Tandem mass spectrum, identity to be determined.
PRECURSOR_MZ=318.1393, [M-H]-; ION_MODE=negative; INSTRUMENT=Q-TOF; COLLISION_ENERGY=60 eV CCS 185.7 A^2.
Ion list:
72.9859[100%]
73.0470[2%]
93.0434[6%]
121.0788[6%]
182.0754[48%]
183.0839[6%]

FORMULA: C15H21N5OS
GROUPS: nitrile; urea
SMILES: N#CCCN(C(=O)Nc1nnc(C2CCCCC2)s1)C1CC1
